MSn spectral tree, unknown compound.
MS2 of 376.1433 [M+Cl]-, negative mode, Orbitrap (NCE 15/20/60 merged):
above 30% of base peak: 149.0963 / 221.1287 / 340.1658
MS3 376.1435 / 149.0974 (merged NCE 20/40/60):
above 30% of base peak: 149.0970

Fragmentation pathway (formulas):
C19H23ClN3O3-, minus C9H10ClN3O2 gives C10H13O-
Question: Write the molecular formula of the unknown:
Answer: C19H23N3O3
Question: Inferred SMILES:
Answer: Cc1ccc(C(C)C)c(OCC(=O)NNC(=O)Nc2ccccc2)c1
Question: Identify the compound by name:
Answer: 2-[(2-isopropyl-5-methylphenoxy)acetyl]-N-phenylhydrazinecarboxamide
